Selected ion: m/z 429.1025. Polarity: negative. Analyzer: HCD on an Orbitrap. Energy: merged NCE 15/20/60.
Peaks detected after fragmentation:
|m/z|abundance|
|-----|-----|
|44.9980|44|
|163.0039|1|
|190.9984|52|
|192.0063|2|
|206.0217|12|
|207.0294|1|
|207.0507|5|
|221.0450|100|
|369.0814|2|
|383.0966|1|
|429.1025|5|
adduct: [M+HCOO]-
formula: C17H20O10
name: 6,7-dimethoxy-8-[(2S,3R,4S,5S,6R)-3,4,5-trihydroxy-6-(hydroxymethyl)oxan-2-yl]oxychromen-2-one
smiles: COc1cc2ccc(=O)oc2c(OC2OC(CO)C(O)C(O)C2O)c1OC
main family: Chenopodiaceae
